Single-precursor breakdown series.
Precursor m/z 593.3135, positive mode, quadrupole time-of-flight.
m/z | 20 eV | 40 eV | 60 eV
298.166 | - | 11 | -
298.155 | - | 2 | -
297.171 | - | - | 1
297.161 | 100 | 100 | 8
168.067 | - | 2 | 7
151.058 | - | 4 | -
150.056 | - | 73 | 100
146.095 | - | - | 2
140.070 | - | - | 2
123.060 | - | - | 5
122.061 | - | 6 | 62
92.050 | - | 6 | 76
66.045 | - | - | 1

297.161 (C18H21N2O2+) rules the low-energy spectrum, and 150.056 (C8H8NO2+) rules the high-energy one.
Question: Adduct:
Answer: [2M+H]+
Question: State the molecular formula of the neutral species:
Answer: C18H20N2O2
Question: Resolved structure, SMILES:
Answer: COc1cc(C)cnc1C(=O)N1CCc2cc(C)c(C)cc21
